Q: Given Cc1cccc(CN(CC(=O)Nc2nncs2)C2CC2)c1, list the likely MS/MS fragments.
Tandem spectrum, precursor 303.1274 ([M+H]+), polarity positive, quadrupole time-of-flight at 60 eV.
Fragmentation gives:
<p m="77.0393" h="20"/>
<p m="79.0550" h="18"/>
<p m="103.0548" h="16"/>
<p m="105.0705" h="100"/>
Collision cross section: 168.7
